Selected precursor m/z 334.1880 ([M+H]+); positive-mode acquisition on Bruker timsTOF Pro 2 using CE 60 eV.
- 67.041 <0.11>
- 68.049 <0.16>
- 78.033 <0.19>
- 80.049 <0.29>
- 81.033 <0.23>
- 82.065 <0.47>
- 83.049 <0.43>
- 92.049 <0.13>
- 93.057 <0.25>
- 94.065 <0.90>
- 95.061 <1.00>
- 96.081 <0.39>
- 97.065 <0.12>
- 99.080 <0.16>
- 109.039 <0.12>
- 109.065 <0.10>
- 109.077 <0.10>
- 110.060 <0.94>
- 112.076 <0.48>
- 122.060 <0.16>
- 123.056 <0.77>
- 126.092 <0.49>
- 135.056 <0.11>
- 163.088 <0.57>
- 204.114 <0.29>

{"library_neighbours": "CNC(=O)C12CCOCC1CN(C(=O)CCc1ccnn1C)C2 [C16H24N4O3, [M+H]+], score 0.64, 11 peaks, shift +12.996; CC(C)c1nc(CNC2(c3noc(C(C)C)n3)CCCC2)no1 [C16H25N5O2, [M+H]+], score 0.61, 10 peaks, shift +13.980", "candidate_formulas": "C16H23N5O3 (+1.9 ppm), C14H25F2N5S (+2.6 ppm), C10H24N9O2P (+5.0 ppm), C11H23F4N5O2 (+5.8 ppm), C16H23F4N3 (-6.3 ppm); 23 CHNOPSFCl formulas within 10 ppm", "formula": "C16H23N5O3", "precursor_ion": "C16H24N5O3+", "fragments": "110.060 C6H8NO+, 95.061 C5H7N2+, 94.065 C6H8N+", "smiles": "CCc1noc(CN2CCC(OC)(c3nc(C4CC4)no3)CC2)n1"}
